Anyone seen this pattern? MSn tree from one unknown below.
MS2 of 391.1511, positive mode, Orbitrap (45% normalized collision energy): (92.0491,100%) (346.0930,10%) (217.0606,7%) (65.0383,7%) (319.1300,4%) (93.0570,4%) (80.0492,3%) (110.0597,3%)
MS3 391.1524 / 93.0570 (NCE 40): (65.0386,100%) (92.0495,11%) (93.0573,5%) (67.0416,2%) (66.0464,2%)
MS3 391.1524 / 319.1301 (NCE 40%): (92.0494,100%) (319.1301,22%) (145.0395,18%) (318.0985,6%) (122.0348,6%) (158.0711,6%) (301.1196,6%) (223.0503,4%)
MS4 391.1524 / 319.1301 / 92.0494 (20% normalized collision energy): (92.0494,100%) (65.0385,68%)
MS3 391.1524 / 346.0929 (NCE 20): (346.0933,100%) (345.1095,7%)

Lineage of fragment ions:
C20H19N6O3+, minus C14H12N5O3 gives C6H7N+
C20H19N6O3+, minus C3H4O2 gives C17H15N6O+, minus C11H9N5O gives C6H6N+
C20H19N6O3+, minus C2H7N gives C18H12N5O3+
Question: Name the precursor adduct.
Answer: [M+H]+
Question: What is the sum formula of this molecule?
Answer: C20H18N6O3
Question: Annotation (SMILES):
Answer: CCn1c(=O)[nH]c2cc(C(=O)Nc3cnn(Cc4cccnc4)c3)ccc2c1=O
